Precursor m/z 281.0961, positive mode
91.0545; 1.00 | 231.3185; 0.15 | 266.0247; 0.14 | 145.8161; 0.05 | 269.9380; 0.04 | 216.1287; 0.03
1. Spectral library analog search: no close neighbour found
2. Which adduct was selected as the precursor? [M+H]+
3. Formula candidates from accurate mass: C13H16N2O3S (+2.4 ppm), C8H11F3N6O2 (-2.6 ppm), C7H17N6O2PS (+6.0 ppm); 34 CHNOPSFCl formulas within 10 ppm
4. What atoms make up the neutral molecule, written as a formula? C13H16N2O3S
5. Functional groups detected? benzene ring, pyrazole
6. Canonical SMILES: CCOc1cc(S(=O)(=O)n2cccn2)c(C)cc1C
7. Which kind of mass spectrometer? Bruker timsTOF Pro 2
8. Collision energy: 60 eV
9. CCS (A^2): 223.8
